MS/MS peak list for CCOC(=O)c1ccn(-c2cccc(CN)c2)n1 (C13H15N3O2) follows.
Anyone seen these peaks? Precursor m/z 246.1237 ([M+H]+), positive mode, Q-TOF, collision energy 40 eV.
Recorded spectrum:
ProductMz        RA
  200.082     1.000
  155.061     0.622
  128.050     0.250
  184.063     0.200
  183.056     0.119
  101.039     0.086
   89.038     0.071
   77.038     0.054
CCS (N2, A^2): 157.9
